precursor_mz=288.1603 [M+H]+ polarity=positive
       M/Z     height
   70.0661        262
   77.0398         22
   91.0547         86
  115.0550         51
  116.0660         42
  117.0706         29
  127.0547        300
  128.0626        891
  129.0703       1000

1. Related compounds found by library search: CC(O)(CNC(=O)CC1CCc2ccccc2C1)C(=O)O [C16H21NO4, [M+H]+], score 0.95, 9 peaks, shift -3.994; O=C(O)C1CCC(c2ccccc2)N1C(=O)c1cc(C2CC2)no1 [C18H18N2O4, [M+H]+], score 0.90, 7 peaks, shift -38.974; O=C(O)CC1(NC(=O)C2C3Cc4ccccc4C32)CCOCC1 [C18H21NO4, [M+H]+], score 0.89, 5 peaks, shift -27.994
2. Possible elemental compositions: C12H24F3NOS (-0.2 ppm), C9H23ClFN5O2 (+2.1 ppm), C17H21NO3 (+3.1 ppm); 17 CHNOPSFCl formulas within 10 ppm
3. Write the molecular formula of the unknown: C17H21NO3
4. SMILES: O=C(O)C1CCCN1C(=O)CC1CCc2ccccc2C1
5. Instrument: Bruker timsTOF Pro 2
6. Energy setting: 60 eV
7. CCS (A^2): 164.9
